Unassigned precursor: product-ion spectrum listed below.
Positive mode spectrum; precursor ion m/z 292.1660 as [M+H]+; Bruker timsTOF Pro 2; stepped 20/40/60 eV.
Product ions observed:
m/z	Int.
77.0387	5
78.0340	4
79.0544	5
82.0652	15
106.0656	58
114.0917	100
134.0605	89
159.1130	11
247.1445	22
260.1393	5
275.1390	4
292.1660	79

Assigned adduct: [M+H]+. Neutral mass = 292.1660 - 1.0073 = 291.1587 Da.
10 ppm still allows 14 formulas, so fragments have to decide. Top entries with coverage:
C8H21N9OS -0.9 ppm, 69%
C15H21N3O3 +1.5 ppm, 100%
C9H22N7O2P +5.0 ppm, 72%
C8H18FN9O2 +6.8 ppm, 72%
C13H20F3N3O +9.9 ppm, 60%
Fragment-based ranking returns C15H21N3O3; error = +1.5 ppm, RDBE = 7.
Formulas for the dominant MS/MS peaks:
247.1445 C14H19N2O2+, loss of formamide (or NH3 + CO) (CH3NO)
159.1130 C7H15N2O2+, loss of C8H7NO
134.0605 C8H8NO+, loss of C7H14N2O2
114.0917 C6H12NO+, loss of C9H10N2O2
106.0656 C7H8N+, loss of C8H14N2O3
82.0652 C5H8N+, loss of C10H14N2O3
77.0387 C6H5+, loss of C9H17N3O3
Match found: C15H21N3O3 / COCC1(C(N)=O)CCCN1C(=O)Cc1cccnc1C
